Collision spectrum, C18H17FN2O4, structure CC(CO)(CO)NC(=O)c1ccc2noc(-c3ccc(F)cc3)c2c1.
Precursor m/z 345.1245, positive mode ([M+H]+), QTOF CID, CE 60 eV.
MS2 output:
157.0457 100
184.0564 59
158.0432 30
212.0514 11
123.0247 10
183.0484 6
95.0299 6
133.0451 5
164.0506 5
147.0248 3
211.0409 2
134.0410 2
Collision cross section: 186.0
